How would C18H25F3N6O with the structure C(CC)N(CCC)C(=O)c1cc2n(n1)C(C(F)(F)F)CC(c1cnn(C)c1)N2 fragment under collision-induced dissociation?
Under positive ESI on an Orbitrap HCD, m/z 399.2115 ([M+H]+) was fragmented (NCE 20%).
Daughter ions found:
above 30% of base peak | 399.212 316.102
below 5% | 189.063
